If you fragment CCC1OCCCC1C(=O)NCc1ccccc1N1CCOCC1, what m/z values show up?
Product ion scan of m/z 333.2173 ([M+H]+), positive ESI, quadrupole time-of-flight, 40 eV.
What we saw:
71.049:41 113.097:97 118.066:66 120.081:54 131.073:31 132.081:33 133.089:36 141.092:84 146.097:200 148.113:172 164.108:123 176.108:999
Ion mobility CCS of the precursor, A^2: 179.4
